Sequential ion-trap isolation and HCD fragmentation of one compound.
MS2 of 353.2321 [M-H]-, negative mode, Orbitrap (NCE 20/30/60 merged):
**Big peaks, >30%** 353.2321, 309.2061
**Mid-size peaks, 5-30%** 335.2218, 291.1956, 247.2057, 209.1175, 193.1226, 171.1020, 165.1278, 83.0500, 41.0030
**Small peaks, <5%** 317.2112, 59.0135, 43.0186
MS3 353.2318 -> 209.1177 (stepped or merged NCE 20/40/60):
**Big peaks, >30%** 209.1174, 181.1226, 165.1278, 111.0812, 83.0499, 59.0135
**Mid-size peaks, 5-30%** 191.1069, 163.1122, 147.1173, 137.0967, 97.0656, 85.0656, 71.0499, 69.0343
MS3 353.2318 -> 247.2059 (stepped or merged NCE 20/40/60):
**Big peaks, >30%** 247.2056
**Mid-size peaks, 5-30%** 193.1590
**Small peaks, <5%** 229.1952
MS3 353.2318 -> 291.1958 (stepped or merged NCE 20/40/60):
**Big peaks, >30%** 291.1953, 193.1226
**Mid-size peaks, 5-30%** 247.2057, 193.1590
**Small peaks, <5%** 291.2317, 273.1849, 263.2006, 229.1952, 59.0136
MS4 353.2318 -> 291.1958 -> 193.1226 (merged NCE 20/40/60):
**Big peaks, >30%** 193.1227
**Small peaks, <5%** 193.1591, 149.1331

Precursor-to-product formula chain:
C20H33O5- -(C8H16O2)-> C12H17O3-
C20H33O5- -(C3H6O4)-> C17H27O-
C20H33O5- -(C2H6O2)-> C18H27O3- -(C6H10O)-> C12H17O2-
FORMULA	C20H34O5
CLASS	Fatty Acyls / Eicosanoids
NAME	(Z)-7-[(1R,3R,5S)-3,5-dihydroxy-2-[(E,3S)-3-hydroxyoct-1-enyl]cyclopentyl]hept-5-enoic acid
SMILES	C1(O)CC(O)C(C=CC(O)CCCCC)C1CC=CCCCC(=O)O
REPORTED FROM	Larix sibirica, Homo sapiens, Allium sativum, Allium cepa and others
